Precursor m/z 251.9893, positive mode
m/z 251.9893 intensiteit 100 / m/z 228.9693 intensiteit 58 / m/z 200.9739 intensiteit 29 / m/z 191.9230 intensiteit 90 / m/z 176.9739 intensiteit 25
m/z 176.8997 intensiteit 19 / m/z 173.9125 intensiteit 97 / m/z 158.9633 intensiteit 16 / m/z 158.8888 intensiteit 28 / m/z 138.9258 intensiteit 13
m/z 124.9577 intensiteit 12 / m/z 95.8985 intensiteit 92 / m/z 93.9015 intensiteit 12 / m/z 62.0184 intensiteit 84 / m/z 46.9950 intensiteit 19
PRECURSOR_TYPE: [M+Na]+
Molecular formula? C5H12NO3PS2
Which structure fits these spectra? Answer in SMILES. CNC(=O)CSP(=S)(OC)OC
What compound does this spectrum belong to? dimethoate
MS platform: Orbitrap ID-X, MSn scans merged into one pseudo-MS2
Energy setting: stepped or merged NCE 20/30/40/60
